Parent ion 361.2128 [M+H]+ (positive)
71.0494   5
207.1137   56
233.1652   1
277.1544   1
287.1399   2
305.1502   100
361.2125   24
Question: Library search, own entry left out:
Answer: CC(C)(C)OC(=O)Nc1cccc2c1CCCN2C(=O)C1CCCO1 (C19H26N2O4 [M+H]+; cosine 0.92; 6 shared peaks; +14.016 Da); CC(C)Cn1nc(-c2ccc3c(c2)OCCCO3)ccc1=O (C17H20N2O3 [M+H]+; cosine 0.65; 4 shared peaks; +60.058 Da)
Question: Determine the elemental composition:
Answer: C20H28N2O4
Question: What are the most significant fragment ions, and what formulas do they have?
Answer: 305.1502 C16H21N2O4+; 207.1137 C11H15N2O2+; 71.0494 C4H7O+
Question: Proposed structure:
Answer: Cc1ccc(NC(=O)OC(C)(C)C)c2c1N(C(=O)C1CCCO1)CCC2
Question: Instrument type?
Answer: Bruker timsTOF Pro 2
Question: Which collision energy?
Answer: 20 eV
Question: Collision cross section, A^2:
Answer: 188.7
